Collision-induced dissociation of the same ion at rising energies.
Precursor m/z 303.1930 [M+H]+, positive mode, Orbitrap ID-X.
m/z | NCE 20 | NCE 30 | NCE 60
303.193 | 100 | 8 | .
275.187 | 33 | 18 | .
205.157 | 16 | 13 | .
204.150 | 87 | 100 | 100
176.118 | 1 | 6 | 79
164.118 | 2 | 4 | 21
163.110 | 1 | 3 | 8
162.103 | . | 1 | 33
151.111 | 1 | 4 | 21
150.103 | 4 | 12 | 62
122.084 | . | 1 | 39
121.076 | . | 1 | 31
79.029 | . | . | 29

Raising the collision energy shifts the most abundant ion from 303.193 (C15H23N6O+) to 204.150 (C12H18N3+).
What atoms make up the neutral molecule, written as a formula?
C15H22N6O
Name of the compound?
(1-{1-[2-(propan-2-yl)pyrimidin-4-yl]piperidin-3-yl}-1H-1,2,3-triazol-4-yl)methanol
Give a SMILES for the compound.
CC(C)c1nccc(N2CCCC(n3cc(CO)nn3)C2)n1
